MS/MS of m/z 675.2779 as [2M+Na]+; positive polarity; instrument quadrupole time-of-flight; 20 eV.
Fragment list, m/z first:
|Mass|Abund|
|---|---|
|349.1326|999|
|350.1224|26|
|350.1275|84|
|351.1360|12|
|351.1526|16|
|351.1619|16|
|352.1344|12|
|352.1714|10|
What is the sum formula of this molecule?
C19H19FN2O2
